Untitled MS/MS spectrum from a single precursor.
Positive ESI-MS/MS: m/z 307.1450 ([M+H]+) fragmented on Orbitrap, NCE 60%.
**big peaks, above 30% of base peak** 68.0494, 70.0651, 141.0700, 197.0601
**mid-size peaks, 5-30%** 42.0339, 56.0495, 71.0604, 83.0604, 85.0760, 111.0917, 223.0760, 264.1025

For [M+H]+ the neutral molecule weighs 307.1450 - 1.0073 = 306.1377.
Tolerance 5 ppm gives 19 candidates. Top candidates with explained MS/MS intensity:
C12H18N8S +0.7 ppm, 78%
C11H20ClFN6O +2.0 ppm, 91%
C10H20FN6O2P +2.6 ppm, 100%
C19H18N2O2 +2.9 ppm, 100%
C9H16F2N8O2 +4.2 ppm, 100%
Parsimony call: C19H18N2O2 (+2.9 ppm, RDBE 12) beats C9H16F2N8O2, which covers the fragments equally but needs more heteroatom kinds.
Annotated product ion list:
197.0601 C13H9O2+, loss of C6H10N2
70.0651 C4H8N+, loss of C15H11NO2
68.0494 C4H6N+, loss of C15H13NO2
56.0495 C3H6N+, loss of C16H13NO2
42.0339 C2H4N+, loss of C17H15NO2
Rough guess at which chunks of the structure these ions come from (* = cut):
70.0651 *CCNCC*
68.0494 *CCNCC*
Compound: O=c1cc(N2CCNCC2)oc2c(-c3ccccc3)cccc12; Formula: C19H18N2O2
Chemical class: Piperazines
